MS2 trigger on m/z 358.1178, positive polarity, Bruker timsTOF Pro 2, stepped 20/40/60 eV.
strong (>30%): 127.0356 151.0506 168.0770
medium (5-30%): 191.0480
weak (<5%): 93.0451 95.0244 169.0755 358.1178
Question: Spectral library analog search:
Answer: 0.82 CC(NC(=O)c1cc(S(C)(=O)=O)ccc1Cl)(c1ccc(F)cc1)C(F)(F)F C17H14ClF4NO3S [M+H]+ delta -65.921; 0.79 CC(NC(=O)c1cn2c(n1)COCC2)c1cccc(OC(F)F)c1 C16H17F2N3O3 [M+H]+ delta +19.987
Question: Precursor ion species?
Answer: [M+H]+
Question: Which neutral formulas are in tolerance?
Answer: C12H21ClFN3O6 (+0.7 ppm), C16H15F4N3O2 (+1.4 ppm), C12H11F4N9 (+8.9 ppm), C10H23N5O5S2 (-9.9 ppm); 92 CHNOPSFCl formulas within 10 ppm
Question: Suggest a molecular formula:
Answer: C16H15F4N3O2
Question: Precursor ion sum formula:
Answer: C16H16F4N3O2+
Question: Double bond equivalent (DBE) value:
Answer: 9
Question: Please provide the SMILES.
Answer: O1CCCn2nc(C(=O)NC(CC(F)(F)F)c3ccc(F)cc3)cc21
